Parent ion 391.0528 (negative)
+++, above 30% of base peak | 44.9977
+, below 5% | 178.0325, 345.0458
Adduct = [M+HCOO]-
Neutral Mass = 346.0543
Formula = C17H15ClN2O2S
Rdbe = 11
Groups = urea; benzene ring; furan; thiophene; aryl chloride
Smiles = O=C(NCc1ccc(Cl)cc1)NCc1ccc(-c2ccsc2)o1
Instrument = Orbitrap ID-X
Collision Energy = NCE 20
